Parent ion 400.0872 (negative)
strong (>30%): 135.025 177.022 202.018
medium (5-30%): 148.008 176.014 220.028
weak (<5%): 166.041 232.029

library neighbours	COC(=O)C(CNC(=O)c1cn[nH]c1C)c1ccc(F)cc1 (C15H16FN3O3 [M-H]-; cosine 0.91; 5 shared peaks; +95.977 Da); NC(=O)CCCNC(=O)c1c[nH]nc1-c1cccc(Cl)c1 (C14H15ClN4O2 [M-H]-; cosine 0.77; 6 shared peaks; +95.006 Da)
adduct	[M-H]-
candidate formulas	C20H17ClFN3O3 (+0.6 ppm), C11H20ClN5O9 (-1.2 ppm), C19H22Cl2FNO3 (-4.0 ppm), C9H19ClF3N5O7 (+4.9 ppm), C18H17Cl2N7 (+5.6 ppm); 183 CHNOPSFCl formulas within 10 ppm
formula	C20H17ClFN3O3
fragments	220.028 C10H7ClN3O-, 202.018 C10H5ClN3-, 177.022 C9H6ClN2-, 135.025 C8H4FO-
rdbe	13
smiles	n1[nH]cc(C(=O)NCC(C(=O)OC)c2ccc(F)cc2)c1-c1ccc(Cl)cc1
instrument	Bruker timsTOF Pro 2
collision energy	60 eV
ccs	198.0
